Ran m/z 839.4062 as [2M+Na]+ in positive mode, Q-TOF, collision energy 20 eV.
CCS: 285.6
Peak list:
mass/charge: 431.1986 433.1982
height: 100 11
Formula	C21H32N2O4S
